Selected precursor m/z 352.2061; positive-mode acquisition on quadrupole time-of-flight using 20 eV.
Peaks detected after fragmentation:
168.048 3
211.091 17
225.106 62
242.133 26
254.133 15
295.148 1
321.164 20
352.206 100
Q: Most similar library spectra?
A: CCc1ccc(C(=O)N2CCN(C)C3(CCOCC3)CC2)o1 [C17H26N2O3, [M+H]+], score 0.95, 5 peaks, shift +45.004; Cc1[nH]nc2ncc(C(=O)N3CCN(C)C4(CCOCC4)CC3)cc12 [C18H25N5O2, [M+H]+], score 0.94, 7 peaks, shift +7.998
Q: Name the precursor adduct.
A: [M+H]+
Q: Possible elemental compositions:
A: C11H29N9S2 (+0.3 ppm), C18H29N3O2S (+2.2 ppm), C14H29N3O7 (-4.9 ppm), C19H30NO3P (+7.1 ppm), C16H28F3N3S (+9.2 ppm); 32 CHNOPSFCl formulas within 10 ppm
Q: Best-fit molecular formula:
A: C18H29N3O2S
Q: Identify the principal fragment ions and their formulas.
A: 321.164 C17H25N2O2S+; 254.133 C12H20N3OS+; 242.133 C11H20N3OS+; 225.106 C11H17N2OS+; 211.091 C10H15N2OS+
Q: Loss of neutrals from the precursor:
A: CH5N (methylamine) to 321.164
Q: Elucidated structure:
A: CCCc1nc(C)c(C(=O)N2CCN(C)C3(CCOCC3)CC2)s1
